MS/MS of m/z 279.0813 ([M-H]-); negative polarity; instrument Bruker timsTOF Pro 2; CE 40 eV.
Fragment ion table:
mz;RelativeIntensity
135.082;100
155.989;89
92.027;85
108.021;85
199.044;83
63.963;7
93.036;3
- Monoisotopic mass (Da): 280.0882
- Ion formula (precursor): C13H15N2O3S-
- State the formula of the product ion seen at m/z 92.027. C6H4O-
- Neutral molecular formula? C13H16N2O3S
- SMILES: CC(C)Oc1ccc(S(=O)(=O)NC2(C#N)CC2)cc1
